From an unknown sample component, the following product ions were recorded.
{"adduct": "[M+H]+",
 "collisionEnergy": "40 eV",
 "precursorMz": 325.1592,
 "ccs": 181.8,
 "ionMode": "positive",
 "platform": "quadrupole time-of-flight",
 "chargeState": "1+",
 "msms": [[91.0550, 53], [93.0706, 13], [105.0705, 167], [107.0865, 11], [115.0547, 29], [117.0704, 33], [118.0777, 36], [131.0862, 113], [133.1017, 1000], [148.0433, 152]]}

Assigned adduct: [M+H]+. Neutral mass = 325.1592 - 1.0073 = 324.1519 Da.
Accurate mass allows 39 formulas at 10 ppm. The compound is C16H24N2O3S (+3.6 ppm, 6 rings plus double bonds).
Which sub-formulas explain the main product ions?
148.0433 C5H10NO2S+, loss of C11H15NO
133.1017 C10H13+, loss of C6H12N2O3S
131.0862 C10H11+, loss of C6H14N2O3S
118.0777 C9H10+, loss of C7H15N2O3S
117.0704 C9H9+, loss of C7H16N2O3S
105.0705 C8H9+, loss of C8H16N2O3S
91.0550 C7H7+, loss of C9H18N2O3S; benzyl/tropylium
Taken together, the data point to Cc1cc(C)cc(C(C)NC(=O)CN2CCS(=O)(=O)CC2)c1 (C16H24N2O3S).
